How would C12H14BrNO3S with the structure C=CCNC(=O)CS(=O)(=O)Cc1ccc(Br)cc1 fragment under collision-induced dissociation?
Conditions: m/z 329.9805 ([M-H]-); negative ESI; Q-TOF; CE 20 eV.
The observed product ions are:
63.964 4
78.919 41
161.014 32
182.981 100
208.961 6
232.927 8
246.943 38
266.017 12
329.981 94
CCS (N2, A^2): 164.5
